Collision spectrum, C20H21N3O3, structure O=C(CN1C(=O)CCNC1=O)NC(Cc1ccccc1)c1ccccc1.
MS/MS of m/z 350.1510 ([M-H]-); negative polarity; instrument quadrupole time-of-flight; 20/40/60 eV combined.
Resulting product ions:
strong (>30%): 127.052 [C5H7N2O2-] 307.147 [C19H19N2O2-]
medium (5-30%): 216.090 [C12H12N2O2-]
weak (<5%): 109.041 [C5H5N2O-]
